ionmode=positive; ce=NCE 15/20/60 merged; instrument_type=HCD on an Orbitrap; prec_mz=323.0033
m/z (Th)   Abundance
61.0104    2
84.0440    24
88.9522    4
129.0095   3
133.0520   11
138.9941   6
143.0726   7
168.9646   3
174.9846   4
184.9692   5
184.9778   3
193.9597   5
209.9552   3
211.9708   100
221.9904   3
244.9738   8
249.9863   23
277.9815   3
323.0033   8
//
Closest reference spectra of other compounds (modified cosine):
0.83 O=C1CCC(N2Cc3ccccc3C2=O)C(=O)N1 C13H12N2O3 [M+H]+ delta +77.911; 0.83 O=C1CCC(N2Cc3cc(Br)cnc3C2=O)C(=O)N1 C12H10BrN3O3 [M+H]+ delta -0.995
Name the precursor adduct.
[M+H]+
Predicted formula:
C13H11BrN2O3
Output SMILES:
O=C1CCC(N2Cc3c(Br)cccc3C2=O)C(=O)N1
